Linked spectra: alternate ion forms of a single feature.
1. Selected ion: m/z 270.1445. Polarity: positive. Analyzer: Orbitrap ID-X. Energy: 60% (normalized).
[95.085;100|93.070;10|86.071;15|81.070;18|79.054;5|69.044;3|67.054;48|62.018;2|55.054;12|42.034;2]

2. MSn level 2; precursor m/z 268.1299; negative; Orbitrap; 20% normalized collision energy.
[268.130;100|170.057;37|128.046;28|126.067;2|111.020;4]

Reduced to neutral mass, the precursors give 269.1372 from 270.1445 as [M+H]+, 269.1372 from 268.1299 as [M-H]-.
{"formula": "C12H19N3O4", "fragments": "from the [M-H]- precursor, 170.057 C6H8N3O3-, 128.046 C4H6N3O2-, 111.020 C4H3N2O2-", "smiles": "O=C(CC1(O)CCCCC1)NCCc1nc(=O)o[nH]1"}
